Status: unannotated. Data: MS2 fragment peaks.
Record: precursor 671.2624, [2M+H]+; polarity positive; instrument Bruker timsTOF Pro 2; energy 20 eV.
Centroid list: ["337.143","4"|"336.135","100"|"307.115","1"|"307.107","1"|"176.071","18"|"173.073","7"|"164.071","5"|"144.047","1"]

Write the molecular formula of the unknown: C19H17N3O3. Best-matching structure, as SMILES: O=C(NCc1ccc(N2CCOC2=O)cc1)c1cc2ccccc2[nH]1. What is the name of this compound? N-{[4-(2-oxo-1,3-oxazolidin-3-yl)phenyl]methyl}-1H-indole-2-carboxamide.
